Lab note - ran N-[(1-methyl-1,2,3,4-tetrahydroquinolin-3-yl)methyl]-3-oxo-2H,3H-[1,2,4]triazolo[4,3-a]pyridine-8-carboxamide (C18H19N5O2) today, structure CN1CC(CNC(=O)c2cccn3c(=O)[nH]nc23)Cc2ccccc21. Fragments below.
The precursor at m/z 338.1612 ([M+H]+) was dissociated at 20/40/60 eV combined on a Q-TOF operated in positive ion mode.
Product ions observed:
**Intense, >30%** 338.1639 [C18H20N5O2+]
**Moderate, 5-30%** 118.0623,131.0731 [C9H9N+],132.0792 [C9H10N+],158.0978 [C11H12N+],160.1120 [C11H14N+],162.0299 [C7H4N3O2+],164.0450 [C7H6N3O2+]
